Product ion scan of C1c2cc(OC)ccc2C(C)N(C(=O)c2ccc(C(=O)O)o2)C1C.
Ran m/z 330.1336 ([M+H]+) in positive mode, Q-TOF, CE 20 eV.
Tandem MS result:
121.0654;15 <C8H9O+>, 139.0029;13 <C6H3O4+>, 149.0964;27 <C10H13O+>, 156.0295;6 <C6H6NO4+>, 175.1123;100 <C12H15O+>, 182.0452;16 <C8H8NO4+>, 240.1153;3, 241.1227;6, 269.1179;14 <C17H17O3+>, 287.1283;4, 312.1236;7 <C18H18NO4+>, 330.1342;94 <C18H20NO5+>
